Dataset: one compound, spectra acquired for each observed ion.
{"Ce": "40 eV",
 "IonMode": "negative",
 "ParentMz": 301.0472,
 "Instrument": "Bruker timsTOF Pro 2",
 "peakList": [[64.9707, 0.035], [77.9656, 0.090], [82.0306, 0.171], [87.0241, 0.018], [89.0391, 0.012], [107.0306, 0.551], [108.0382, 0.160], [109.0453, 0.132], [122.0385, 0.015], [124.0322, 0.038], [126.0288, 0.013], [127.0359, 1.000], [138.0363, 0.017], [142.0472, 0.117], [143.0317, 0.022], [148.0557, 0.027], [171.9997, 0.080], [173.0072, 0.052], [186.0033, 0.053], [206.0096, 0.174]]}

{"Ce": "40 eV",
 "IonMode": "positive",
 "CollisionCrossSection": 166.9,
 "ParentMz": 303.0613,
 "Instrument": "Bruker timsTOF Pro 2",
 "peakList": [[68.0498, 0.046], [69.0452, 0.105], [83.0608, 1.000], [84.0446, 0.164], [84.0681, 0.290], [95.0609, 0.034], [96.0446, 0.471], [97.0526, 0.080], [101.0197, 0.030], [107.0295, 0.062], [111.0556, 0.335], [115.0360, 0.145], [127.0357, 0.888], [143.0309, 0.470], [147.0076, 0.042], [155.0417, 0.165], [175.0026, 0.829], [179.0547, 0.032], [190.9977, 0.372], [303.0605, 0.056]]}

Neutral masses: 302.0545 from 301.0472 as [M-H]-, 302.0540 from 303.0613 as [M+H]+.
Q: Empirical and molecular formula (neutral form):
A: C12H12F2N2O3S
Q: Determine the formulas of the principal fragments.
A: from the [M-H]- precursor, 206.0096 C7H6F2NO2S-; 127.0359 C7H5F2-; 109.0453 C7H6F-; 108.0382 C7H5F-; 107.0306 C7H4F-
Q: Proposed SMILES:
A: Cc1cc(F)c(S(=O)(=O)NCc2ocnc2C)cc1F
